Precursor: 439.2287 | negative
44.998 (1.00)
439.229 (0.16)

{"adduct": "[M+HCOO]-", "formula": "C21H34N2O3S", "smiles": "O=C(NCC12CC3CC(CC(C3)C1)C2)N1CCC2(CC1)CCS(=O)(=O)CC2", "instrument": "Orbitrap ID-X", "collision_energy": "NCE 15"}
